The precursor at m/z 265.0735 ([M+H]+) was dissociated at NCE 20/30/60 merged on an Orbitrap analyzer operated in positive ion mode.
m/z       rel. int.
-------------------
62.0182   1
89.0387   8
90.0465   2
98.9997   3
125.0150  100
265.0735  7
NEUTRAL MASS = 264.0666
PRECURSOR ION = C13H14ClN2O2+
FORMULA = C13H13ClN2O2
RDBE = 8
SMILES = Cc1nn(Cc2ccc(Cl)cc2)c(C)c1C(=O)O
NAME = 1-[(4-chlorophenyl)methyl]-3,5-dimethyl-1H-pyrazole-4-carboxylic acid
